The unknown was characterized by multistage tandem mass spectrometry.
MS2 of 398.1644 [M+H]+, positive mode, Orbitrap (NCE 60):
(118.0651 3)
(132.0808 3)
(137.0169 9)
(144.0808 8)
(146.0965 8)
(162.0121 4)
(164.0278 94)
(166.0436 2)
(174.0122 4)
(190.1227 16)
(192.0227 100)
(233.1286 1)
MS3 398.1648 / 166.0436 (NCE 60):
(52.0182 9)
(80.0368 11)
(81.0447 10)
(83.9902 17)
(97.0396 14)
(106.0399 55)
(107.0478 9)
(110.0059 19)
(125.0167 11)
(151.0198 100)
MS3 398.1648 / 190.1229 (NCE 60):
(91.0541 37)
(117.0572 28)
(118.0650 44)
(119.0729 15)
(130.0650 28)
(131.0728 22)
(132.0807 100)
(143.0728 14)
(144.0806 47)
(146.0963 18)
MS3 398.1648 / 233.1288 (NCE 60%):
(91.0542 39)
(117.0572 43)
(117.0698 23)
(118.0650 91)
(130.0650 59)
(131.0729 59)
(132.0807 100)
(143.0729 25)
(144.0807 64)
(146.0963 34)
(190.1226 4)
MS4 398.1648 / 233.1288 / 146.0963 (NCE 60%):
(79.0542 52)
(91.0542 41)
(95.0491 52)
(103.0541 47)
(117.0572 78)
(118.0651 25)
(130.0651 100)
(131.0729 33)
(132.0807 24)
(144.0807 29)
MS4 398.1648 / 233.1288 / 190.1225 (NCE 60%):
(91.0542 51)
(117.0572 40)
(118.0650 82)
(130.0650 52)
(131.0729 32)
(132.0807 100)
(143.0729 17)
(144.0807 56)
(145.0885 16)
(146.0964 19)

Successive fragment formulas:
C20H24N5O2S+, minus C13H16N2O2 gives C7H8N3S+
C20H24N5O2S+, minus C8H8N4OS gives C12H16NO+
C20H24N5O2S+, minus C7H7N3S gives C13H17N2O2+, minus C3H5NO2 gives C10H12N+
C20H24N5O2S+, minus C7H7N3S gives C13H17N2O2+, minus CHNO gives C12H16NO+
Q: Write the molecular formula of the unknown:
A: C20H23N5O2S
Q: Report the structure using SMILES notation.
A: CNc1c(C(=O)NCCc2ccccc2N2CCOCC2)sc2nccnc12
